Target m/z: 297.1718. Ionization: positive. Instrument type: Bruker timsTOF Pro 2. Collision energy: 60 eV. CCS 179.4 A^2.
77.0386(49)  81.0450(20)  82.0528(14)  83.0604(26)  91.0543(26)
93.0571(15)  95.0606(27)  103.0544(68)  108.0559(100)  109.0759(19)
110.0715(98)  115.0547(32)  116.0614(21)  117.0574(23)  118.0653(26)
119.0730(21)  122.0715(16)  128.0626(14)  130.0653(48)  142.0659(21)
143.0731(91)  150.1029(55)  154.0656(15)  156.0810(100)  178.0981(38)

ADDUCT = [M+H-CH3OH]+
NEUTRAL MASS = 328.1899
FORMULA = C18H24N4O2
FRAGMENTS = 156.0810 C11H10N+; 150.1029 C8H12N3+; 143.0731 C10H9N+; 130.0653 C9H8N+; 110.0715 C5H8N3+; 108.0559 C5H6N3+; 103.0544 C8H7+; 77.0386 C6H5+
SMILES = COC(C)c1cccc(NC2CCCN(c3cnn(C)c3)C2=O)c1
